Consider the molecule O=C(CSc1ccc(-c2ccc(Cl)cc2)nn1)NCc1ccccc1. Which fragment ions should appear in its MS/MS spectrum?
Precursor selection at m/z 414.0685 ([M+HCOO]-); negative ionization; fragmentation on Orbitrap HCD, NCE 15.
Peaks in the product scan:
# mass/charge;Abundance;label
44.9976;1.00;
235.0091;0.41;C11H8ClN2S-
368.0620;0.93;C19H15ClN3OS-
